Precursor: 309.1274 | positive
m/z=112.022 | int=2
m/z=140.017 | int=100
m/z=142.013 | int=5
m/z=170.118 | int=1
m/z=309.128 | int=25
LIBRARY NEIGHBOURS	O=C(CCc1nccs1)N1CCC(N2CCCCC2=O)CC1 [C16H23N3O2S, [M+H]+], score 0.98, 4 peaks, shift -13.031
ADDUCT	[M+H]+
FORMULA	C15H20N2O3S
FRAGMENTS	140.017 C6H6NOS+
SMILES	C(CC(=O)N1C(C(=O)O)CC2CCCCC21)c1cscn1
NAME	1-[3-(1,3-thiazol-4-yl)propanoyl]-octahydro-1H-indole-2-carboxylic acid
INSTRUMENT	Bruker timsTOF Pro 2
COLLISION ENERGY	20 eV
CCS	170.2
